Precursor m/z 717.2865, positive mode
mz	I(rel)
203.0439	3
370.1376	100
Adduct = [2M+Na]+
Formula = C17H21N3O5
Fragments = 370.1376 C17H21N3NaO5+
Smiles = Cc1ccc(C2COCCN2C(=O)NCCNC(=O)c2ccco2)o1
Instrument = Bruker timsTOF Pro 2
Collision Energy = 40 eV
Ccs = 261.5
